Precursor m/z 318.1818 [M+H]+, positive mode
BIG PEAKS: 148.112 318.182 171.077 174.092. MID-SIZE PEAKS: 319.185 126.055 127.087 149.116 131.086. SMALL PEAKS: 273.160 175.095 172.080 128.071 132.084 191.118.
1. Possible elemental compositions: C8H25FN7O3P (+1.5 ppm), C17H23N3O3 (+1.8 ppm), C15H28NO4P (-3.4 ppm), C17H23F4N (-6.7 ppm), C14H27N3O3S (-8.8 ppm); 22 CHNOPSFCl formulas within 10 ppm
2. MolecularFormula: C17H23N3O3
3. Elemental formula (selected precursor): C17H24N3O3+
4. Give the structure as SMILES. NC(=O)C1CCC(CNC(=O)N2CCc3ccccc3CC2)O1
5. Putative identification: N-[(5-carbamoyloxolan-2-yl)methyl]-2,3,4,5-tetrahydro-1H-3-benzazepine-3-carboxamide
6. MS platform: Bruker timsTOF Pro 2
7. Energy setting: 20 eV
8. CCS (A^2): 173.9
